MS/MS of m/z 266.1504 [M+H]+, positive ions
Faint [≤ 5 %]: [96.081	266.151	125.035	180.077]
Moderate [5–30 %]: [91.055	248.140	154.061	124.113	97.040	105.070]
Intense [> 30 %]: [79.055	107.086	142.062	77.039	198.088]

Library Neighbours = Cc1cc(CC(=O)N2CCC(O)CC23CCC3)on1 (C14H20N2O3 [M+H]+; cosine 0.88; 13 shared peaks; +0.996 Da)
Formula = C13H19N3O3
Fragments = 142.062 C5H8N3O2+; 107.086 C8H11+; 79.055 C6H7+
Groups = amide, alcohol, piperidine
Smiles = Cc1nonc1CC(=O)N1CCC(O)CC12CCC2
Instrument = Bruker timsTOF Pro 2
Collision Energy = 20/40/60 eV combined
Ccs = 160.5
